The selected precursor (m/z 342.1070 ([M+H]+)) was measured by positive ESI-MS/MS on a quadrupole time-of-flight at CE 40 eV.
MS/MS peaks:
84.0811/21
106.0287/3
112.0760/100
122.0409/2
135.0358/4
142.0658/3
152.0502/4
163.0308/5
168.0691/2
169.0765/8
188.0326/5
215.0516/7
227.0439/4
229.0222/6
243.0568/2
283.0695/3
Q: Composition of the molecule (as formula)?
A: C15H14F3N3O3
Q: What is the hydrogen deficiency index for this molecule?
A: 9
Q: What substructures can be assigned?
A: amide, benzene ring, trifluoromethyl
Q: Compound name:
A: N-methyl-1-{3-[2-(trifluoromethoxy)phenyl]-1,2,4-oxadiazol-5-yl}cyclobutane-1-carboxamide
Q: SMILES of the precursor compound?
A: CNC(=O)C1(c2nc(-c3ccccc3OC(F)(F)F)no2)CCC1
